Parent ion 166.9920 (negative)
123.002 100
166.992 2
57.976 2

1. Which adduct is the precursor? [M-H]-
2. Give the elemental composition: C6H4N2O2S
3. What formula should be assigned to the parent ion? C6H3N2O2S-
4. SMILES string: O=C(O)c1csc2cncn12
5. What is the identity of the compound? imidazo[4,3-b][1,3]thiazole-3-carboxylic acid
6. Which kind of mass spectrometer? Orbitrap ID-X
7. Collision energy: NCE 15
